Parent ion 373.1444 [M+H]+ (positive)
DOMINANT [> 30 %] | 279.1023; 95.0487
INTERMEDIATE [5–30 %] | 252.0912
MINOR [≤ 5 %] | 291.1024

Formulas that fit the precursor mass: C17H20N6O2S (+0.7 ppm), C9H21F5N6O2S (+1.2 ppm), C14H19ClF2N8 (-4.8 ppm); 50 CHNOPSFCl formulas within 5 ppm
Top-ranked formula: C17H20N6O2S
functional_groups: amide, thioether, furan, pyrazole, pyrimidine
2D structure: Cc1ccc(CNC(=O)c2nc(N3CCSCC3)c3cnn(C)c3n2)o1
What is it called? 1-METHYL-N-[(5-METHYLFURAN-2-YL)METHYL]-4-(THIOMORPHOLIN-4-YL)-1H-PYRAZOLO[3,4-D]PYRIMIDINE-6-CARBOXAMIDE
Which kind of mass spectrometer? Orbitrap ID-X
CE: NCE 30%
